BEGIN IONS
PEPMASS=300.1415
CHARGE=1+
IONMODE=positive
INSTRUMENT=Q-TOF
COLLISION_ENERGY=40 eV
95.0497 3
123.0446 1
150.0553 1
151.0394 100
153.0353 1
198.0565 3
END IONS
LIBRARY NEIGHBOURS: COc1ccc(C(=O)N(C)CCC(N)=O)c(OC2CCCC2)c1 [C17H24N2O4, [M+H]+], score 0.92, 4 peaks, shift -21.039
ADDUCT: [M+H]+
FORMULA: C15H19F2NO3
SMILES: COc1ccc(C(=O)NCC2(C)CCC2)c(OC(F)F)c1
